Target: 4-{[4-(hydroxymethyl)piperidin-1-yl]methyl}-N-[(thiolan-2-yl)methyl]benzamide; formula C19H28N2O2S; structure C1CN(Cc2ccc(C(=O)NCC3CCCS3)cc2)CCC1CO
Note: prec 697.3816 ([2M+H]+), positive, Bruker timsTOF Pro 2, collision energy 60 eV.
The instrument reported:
349.194, 100 C19H29N2O2S+ / 232.133, 68 C14H18NO2+ / 101.043, 12 C5H9S+ / 106.069, 6 / 202.124, 6 C13H16NO+ / 142.031, 5 C6H8NOS+ / 134.061, 5 C8H8NO+
CCS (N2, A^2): 272.4
